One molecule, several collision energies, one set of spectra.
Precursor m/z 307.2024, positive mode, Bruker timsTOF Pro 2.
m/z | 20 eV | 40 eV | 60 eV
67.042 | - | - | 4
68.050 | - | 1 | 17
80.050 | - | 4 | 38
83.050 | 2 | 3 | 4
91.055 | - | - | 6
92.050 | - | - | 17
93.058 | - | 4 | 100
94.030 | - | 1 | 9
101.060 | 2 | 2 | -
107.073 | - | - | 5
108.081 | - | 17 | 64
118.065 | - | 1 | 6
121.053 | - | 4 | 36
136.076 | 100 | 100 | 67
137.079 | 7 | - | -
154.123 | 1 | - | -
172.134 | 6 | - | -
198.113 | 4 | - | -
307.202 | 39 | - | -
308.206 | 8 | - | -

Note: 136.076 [C8H10NO+] is the top peak at low CE, replaced by 93.058 [C6H7N+] once the energy is high.
- Anyone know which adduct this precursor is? [M+H]+
- Best-fit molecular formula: C17H26N2O3
- Best-matching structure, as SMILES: CCC1CN(C(=O)c2cc[nH]c2C(C)C)CC2(CCOC2)O1
- Best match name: 7-ethyl-9-[2-(propan-2-yl)-1H-pyrrole-3-carbonyl]-2,6-dioxa-9-azaspiro[4.5]decane
